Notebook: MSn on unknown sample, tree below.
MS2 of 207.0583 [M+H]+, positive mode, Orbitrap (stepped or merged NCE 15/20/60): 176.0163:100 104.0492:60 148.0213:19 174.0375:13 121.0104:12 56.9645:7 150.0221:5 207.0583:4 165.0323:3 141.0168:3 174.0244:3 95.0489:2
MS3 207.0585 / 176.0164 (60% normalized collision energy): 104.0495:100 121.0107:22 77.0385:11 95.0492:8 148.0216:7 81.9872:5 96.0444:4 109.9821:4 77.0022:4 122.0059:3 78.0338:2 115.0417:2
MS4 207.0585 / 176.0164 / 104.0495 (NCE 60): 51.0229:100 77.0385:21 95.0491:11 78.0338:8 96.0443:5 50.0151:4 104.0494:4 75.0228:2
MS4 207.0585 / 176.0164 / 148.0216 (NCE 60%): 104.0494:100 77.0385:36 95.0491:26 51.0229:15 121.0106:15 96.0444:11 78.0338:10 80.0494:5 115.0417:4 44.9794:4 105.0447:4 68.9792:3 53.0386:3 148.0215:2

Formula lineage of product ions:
C10H11N2OS+, minus CH5N gives C9H6NOS+, minus CO gives C8H6NS+
1. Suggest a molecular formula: C10H10N2OS
2. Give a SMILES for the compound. CNC(=O)c1sccc1-n1cccc1
